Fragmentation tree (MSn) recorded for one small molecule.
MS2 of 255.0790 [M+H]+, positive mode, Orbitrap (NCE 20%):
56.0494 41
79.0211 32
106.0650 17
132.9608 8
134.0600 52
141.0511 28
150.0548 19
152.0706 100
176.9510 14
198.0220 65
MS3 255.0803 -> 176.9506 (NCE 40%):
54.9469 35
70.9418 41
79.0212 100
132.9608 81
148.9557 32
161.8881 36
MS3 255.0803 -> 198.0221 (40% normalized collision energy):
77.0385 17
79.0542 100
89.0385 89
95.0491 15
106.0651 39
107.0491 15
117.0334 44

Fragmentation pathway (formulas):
C11H15N2O3S+ -(C3H7N)-> C8H8NO3S+
1. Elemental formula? C11H14N2O3S
2. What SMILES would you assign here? Cc1ccc(S(=O)(=O)NC2CC2)cc1C(N)=O
